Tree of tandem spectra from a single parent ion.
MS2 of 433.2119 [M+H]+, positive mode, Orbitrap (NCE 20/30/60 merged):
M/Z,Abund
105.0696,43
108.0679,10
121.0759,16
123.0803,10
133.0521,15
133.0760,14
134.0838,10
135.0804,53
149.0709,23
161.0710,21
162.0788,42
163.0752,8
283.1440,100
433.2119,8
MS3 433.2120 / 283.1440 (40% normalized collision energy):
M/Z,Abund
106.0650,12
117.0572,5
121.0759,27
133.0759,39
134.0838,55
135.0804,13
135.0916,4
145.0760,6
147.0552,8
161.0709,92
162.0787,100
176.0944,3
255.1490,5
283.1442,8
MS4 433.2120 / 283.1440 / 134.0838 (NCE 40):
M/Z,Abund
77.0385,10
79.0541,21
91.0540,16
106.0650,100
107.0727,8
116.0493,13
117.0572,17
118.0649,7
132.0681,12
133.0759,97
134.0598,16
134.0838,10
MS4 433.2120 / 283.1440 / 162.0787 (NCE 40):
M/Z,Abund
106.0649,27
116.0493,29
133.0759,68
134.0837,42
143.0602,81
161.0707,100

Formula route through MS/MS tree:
C26H29N2O4+, minus C9H10O2 gives C17H19N2O2+, minus C9H9O2 gives C8H10N2+
C26H29N2O4+, minus C9H10O2 gives C17H19N2O2+, minus C8H9O gives C9H10N2O+
Question: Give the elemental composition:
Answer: C26H28N2O4
Question: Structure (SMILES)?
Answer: Cc1cccc(C)c1OCC(=O)Nc1cccc(NC(=O)COc2c(C)cccc2C)c1
